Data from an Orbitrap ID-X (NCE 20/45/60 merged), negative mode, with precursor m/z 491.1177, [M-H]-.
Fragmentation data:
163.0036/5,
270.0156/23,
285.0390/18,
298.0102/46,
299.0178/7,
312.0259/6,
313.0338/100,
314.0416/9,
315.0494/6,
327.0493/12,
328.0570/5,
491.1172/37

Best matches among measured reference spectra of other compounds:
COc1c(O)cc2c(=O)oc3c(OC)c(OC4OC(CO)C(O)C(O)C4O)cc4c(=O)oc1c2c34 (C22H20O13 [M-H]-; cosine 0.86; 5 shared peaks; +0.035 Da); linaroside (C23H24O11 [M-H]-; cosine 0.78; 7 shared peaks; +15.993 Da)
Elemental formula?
C23H24O12
Which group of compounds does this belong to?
Flavonoid glycosides
Which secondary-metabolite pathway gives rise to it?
Shikimates and Phenylpropanoids > Flavonoids > Flavones
What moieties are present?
phenol, alcohol, methoxy, glycoside, benzene ring
Structure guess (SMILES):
COc1cc(-c2cc(=O)c3c(O)c(OC)c(OC4OC(CO)C(O)C(O)C4O)cc3o2)ccc1O
Library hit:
jaceoside
Has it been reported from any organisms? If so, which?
Centaurea virgata, Centaurea kilaea and others
